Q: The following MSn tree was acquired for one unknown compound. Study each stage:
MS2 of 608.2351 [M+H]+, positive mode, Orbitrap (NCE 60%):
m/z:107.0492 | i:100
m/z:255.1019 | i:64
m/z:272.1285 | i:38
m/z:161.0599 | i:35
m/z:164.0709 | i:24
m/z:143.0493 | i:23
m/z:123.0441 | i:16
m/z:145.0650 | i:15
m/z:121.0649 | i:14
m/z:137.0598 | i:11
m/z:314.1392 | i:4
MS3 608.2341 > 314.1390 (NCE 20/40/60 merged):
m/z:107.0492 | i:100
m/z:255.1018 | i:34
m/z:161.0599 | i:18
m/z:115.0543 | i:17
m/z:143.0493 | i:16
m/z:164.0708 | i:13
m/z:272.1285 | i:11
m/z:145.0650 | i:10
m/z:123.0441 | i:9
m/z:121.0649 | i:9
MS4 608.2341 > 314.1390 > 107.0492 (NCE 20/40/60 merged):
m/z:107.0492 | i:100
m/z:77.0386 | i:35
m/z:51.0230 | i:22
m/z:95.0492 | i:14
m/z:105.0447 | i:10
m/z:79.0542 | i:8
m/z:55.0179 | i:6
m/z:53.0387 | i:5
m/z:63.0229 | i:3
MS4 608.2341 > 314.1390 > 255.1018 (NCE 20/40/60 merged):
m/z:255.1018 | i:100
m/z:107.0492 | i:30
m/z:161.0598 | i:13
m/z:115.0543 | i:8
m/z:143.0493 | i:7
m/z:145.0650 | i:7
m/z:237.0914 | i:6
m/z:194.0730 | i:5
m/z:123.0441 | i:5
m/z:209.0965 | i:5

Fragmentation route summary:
C29H38NO13+ -(C11H18O9)-> C18H20NO4+ -(C11H13NO3)-> C7H7O+
C29H38NO13+ -(C11H18O9)-> C18H20NO4+ -(C2H5NO)-> C16H15O3+
Anyone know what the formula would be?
C29H37NO13
Is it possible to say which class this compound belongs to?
Organoheterocyclic compounds > Isoquinolines and derivatives > Benzylisoquinolines
Give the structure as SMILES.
CC(=O)N1CCc2ccc(O)c(OC3OC(COC4OCC(O)(CO)C4O)C(O)C(O)C3O)c2C1Cc1ccc(O)cc1
